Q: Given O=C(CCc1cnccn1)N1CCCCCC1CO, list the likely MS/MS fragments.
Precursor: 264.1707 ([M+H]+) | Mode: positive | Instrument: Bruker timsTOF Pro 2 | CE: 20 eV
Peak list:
264.171/0.15 "C14H22N3O2+"|246.161/0.69 "C14H20N3O+"|135.056/1.00 "C7H7N2O+"|130.123/0.04 "C7H16NO+"|112.113/0.29 "C7H14N+"|107.061/0.04 "C6H7N2+"
